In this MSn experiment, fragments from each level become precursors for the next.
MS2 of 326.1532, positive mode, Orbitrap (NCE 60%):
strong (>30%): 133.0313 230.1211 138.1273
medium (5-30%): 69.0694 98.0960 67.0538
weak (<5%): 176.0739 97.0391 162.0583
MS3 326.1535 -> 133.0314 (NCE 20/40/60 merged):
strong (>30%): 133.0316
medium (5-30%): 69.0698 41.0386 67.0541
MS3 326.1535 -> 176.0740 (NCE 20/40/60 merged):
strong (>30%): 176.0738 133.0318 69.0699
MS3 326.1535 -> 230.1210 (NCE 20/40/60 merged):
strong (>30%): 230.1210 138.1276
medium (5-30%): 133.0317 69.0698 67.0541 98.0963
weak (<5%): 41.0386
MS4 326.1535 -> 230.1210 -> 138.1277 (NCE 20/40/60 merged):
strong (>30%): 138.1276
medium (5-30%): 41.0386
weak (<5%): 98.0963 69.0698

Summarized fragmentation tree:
C15H24N3O3S+ -(C10H15N3O)-> C5H9O2S+
C15H24N3O3S+ -(C8H10N2O)-> C7H14NO2S+
C15H24N3O3S+ -(C4H4N2O)-> C11H20NO2S+ -(C2H4O2S)-> C9H16N+
Q: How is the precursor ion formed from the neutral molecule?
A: [M+H]+
Q: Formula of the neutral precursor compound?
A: C15H23N3O3S
Q: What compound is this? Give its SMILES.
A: C1CC(COc2ncccn2)CCN1CC1CCS(=O)(=O)C1
